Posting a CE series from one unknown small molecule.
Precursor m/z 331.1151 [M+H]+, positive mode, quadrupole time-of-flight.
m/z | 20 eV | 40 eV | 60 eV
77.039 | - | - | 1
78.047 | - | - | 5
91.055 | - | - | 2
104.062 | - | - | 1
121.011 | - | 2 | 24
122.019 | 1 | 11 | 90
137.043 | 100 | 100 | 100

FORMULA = C14H22N2O3S2
NAME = {[4-(methylsulfanyl)phenyl]methyl}[2-(morpholine-4-sulfonyl)ethyl]amine
SMILES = CSc1ccc(CNCCS(=O)(=O)N2CCOCC2)cc1
